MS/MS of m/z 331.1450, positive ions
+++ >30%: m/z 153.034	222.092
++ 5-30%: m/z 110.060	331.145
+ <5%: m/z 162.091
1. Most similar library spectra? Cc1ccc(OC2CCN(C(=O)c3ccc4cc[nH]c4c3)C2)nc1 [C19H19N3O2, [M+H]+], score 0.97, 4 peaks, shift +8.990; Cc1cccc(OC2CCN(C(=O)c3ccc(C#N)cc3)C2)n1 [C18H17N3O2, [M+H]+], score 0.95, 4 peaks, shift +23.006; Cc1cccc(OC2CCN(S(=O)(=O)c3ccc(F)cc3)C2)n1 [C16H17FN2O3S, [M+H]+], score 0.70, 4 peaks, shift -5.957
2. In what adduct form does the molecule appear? [M+H]+
3. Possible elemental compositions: C18H19FN2O3 (-0.7 ppm), C15H20F2N2O4 (-4.2 ppm), C18H22ClF3 (+4.6 ppm), C13H23ClN6S (-4.9 ppm); 30 CHNOPSFCl formulas within 5 ppm
4. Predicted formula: C18H19FN2O3
5. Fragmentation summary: 222.092 C12H13FNO2+; 162.091 C10H12NO+; 153.034 C8H6FO2+; 110.060 C6H8NO+
6. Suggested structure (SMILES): COc1ccc(C(=O)N2CCC(Oc3ccc(C)cn3)C2)cc1F
7. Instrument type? Orbitrap ID-X
8. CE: NCE 30%
